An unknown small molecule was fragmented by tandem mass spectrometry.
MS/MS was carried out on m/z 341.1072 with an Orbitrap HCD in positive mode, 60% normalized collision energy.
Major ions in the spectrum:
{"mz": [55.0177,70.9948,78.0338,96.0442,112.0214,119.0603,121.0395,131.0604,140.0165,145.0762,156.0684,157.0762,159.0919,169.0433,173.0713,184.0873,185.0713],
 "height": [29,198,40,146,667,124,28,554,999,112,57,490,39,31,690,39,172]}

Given [M+H]+, one obtains M = 341.1072 - 1.0073 = 340.0999 Da.
My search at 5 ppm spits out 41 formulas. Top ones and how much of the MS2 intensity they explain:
C17H16N4O2S +1.5 ppm, 100%
C14H17FN4O3S -1.8 ppm, 100%
C15H21N2O3PS -3.3 ppm, 100%
Equal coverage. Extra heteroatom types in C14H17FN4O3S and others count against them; C17H16N4O2S stands (+1.5 ppm, RDBE 12).
Key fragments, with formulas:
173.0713 C10H9N2O+, loss of C7H8N2OS
157.0762 C10H9N2+, loss of C7H8N2O2S
140.0165 C6H6NOS+, loss of C11H11N3O
131.0604 C8H7N2+, loss of C9H10N2O2S
112.0214 C5H6NS+, loss of C12H11N3O2
Parts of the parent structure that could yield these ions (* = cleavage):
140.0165 *C(=O)c1sc(C)nc1C
112.0214 *c1sc(C)nc1C
Formula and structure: C17H16N4O2S; Cc1nc(C)c(C(=O)N2CCc3nc4ccccn4c(=O)c3C2)s1
